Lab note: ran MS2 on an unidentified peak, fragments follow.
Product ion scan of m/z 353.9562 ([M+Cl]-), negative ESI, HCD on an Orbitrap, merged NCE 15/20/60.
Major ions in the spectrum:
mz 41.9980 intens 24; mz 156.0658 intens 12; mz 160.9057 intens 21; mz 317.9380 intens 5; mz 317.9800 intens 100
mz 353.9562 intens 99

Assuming [M+Cl]-, what neutral mass results? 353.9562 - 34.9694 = 318.9868 Da.
The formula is C11H14BrNO3S (-3.1 ppm, RDBE 5).
Interpreting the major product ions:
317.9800 C11H13BrNO3S-, loss of hydrogen chloride (ClH)
160.9057 C4H2BrS-, loss of C7H12ClNO3
156.0658 C7H10NO3-, loss of C4H4BrClS
41.9980 CNO-, loss of C10H14BrClO2S; cyanate
Rough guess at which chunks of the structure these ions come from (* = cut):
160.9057 *c1cc(Br)cs1
156.0658 *C(=O)NCC1(O)CCOCC1
With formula C11H14BrNO3S, the structure that explains the spectrum is O=C(NCC1(O)CCOCC1)c1cc(Br)cs1.
